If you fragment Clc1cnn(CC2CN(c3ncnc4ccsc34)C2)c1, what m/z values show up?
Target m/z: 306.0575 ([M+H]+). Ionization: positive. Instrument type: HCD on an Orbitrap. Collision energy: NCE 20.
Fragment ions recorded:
155.037:4[C7H8ClN2+] 164.028:7[C7H6N3S+] 204.059:14[C10H10N3S+] 306.057:100[C13H13ClN5S+]
